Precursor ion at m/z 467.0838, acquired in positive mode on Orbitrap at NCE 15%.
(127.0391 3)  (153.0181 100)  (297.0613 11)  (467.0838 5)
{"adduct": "[M+H-H2O]+", "neutral_mass": "484.0853", "formula": "C20H20O14", "precursor_ion": "C20H19O13+", "class": "Benzenoids > Benzene and substituted derivatives", "np_class": "Shikimates and Phenylpropanoids > Phenolic acids (C6-C1) > Gallotannins", "smiles": "O=C(OCC1OC(O)C(O)(COC(=O)c2cc(O)c(O)c(O)c2)C1O)c1cc(O)c(O)c(O)c1", "name": "Hamamelitannin", "reported_from": "Hamamelis virginiana, Castanea crenata"}
